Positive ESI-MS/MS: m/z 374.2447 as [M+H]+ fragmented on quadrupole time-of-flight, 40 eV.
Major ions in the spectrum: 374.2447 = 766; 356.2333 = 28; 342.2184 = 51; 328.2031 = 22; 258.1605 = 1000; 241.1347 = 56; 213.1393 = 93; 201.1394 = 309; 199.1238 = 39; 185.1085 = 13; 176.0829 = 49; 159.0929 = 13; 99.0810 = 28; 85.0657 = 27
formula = C21H31N3O3
groups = amide, alcohol, methoxy, benzene ring, imidazole
smiles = COCC(C)(CCO)NC(=O)Cn1c(C2CCCCC2)nc2ccccc21
